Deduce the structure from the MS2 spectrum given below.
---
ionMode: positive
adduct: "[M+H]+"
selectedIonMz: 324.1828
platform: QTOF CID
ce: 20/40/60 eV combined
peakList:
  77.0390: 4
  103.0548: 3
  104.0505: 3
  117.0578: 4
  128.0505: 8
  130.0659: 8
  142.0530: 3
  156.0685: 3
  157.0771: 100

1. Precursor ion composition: C18H22N5O+
2. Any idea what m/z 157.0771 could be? C10H9N2+
3. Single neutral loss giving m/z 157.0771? C8H13N3O
4. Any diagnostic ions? 77.0390 = phenyl
5. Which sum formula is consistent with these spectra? C18H21N5O
6. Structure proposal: c1ccc(-n2cc(Cn3nccc3NC3CCCOC3)cn2)cc1
